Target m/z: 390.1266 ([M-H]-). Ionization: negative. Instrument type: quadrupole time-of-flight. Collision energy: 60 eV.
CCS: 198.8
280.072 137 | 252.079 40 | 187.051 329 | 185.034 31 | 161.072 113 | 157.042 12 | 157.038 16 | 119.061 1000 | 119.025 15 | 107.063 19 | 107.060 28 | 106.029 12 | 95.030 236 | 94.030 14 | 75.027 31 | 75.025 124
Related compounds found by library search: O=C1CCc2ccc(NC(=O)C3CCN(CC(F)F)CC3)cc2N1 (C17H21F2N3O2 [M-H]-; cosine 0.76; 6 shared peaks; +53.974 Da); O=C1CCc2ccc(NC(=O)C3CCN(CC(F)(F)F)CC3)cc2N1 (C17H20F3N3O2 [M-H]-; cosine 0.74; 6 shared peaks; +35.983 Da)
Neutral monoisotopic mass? 391.1332
Neutral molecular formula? C22H18FN3O3
Deduce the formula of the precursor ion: C22H17FN3O3-
Putative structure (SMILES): O=C1CCc2ccc(NC(=O)c3cccnc3OCc3ccccc3F)cc2N1
